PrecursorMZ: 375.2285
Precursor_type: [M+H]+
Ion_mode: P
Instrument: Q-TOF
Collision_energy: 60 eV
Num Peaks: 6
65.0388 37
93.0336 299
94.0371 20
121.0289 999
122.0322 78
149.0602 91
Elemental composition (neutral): C21H30N2O4. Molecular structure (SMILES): CCOc1ccc(C(=O)N2CCC(NC(=O)C(C)OCC3CC3)CC2)cc1. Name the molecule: 2-(cyclopropylmethoxy)-N-[1-(4-ethoxybenzoyl)piperidin-4-yl]propanamide.
